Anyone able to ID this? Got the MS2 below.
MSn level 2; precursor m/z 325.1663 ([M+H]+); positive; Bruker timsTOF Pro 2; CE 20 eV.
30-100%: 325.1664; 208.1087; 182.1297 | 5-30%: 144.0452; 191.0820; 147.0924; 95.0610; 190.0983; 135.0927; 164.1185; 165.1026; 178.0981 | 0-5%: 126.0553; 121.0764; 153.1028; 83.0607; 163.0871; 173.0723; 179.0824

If [M+H]+ is correct, the neutral compound is 325.1663 - 1.0073 = 324.1590 Da.
34 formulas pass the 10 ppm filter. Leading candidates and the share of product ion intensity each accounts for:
C18H20N4O2 +1.2 ppm, 100%
C15H21FN4O3 -2.3 ppm, 100%
C15H24N4O2S -9.2 ppm, 100%
Tie-break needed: C18H20N4O2 = C15H21FN4O3 on fragment coverage. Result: C18H20N4O2 (+1.2 ppm, RDBE 11).
Interpreting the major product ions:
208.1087 C10H14N3O2+, loss of C8H7N
191.0820 C10H11N2O2+, loss of C8H10N2
190.0983 C10H12N3O+, loss of C8H9NO
182.1297 C9H16N3O+, loss of C9H5NO
147.0924 C9H11N2+, loss of C9H10N2O2
144.0452 C9H6NO+, loss of C9H15N3O
95.0610 C5H7N2+, loss of C13H14N2O2
On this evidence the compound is [(3S,4R)-1-(1H-indole-2-carbonyl)-4-(1-methyl-1H-pyrazol-4-yl)pyrrolidin-3-yl]methanol (C18H20N4O2), SMILES Cn1cc(C2CN(C(=O)c3cc4ccccc4[nH]3)CC2CO)cn1.
